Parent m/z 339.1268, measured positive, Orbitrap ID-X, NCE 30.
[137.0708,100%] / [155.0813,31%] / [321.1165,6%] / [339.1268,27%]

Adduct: [M+H]+
Formula: C18H18N4OS
Neutral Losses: H2O (water) to 321.1165
Smiles: CCn1nc(C(=O)Nc2nc3c(s2)CCc2ccccc2-3)cc1C
